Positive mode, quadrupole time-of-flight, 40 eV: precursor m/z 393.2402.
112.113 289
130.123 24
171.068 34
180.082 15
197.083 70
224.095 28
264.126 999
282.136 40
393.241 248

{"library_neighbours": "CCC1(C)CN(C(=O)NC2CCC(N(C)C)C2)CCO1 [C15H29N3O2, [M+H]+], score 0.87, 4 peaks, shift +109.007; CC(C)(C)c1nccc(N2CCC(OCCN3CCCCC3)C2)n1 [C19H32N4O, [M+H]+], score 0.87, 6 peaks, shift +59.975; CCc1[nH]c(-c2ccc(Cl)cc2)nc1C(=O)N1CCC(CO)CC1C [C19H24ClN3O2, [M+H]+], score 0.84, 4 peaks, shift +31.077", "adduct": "[M+H]+", "candidate_formulas": "C24H31F3O (+0.6 ppm), C22H28N6O (+1.2 ppm), C14H32F4N6S (-4.1 ppm); 48 CHNOPSFCl formulas within 10 ppm", "formula": "C22H28N6O", "precursor_ion": "C22H29N6O+", "smiles": "c1ccc(-c2cc(N3CCC(OCCN4CCCCC4)C3)n3ncnc3n2)cc1", "name": "1-{2-[(1-{5-phenyl-[1,2,4]triazolo[1,5-a]pyrimidin-7-yl}pyrrolidin-3-yl)oxy]ethyl}piperidine"}
